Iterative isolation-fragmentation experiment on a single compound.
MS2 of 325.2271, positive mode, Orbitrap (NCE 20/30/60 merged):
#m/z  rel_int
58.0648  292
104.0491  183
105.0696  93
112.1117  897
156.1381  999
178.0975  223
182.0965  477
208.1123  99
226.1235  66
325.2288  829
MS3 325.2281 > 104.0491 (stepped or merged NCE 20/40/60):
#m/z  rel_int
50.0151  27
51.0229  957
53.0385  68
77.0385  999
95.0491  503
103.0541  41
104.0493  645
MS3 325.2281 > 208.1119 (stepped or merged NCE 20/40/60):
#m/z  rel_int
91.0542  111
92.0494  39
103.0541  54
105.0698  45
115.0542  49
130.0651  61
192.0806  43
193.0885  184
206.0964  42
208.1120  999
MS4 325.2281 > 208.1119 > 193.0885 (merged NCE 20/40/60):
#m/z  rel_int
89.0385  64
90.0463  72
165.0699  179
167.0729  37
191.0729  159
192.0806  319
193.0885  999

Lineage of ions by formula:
C21H29N2O+ -(C14H23NO)-> C7H6N+
C21H29N2O+ -(C6H15NO)-> C15H14N+ -(CH3)-> C14H11N+
1. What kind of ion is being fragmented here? [M+H]+
2. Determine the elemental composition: C21H28N2O
3. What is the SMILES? c1(N(CC(O)CN2CCCCCC2)c2ccccc2)ccccc1
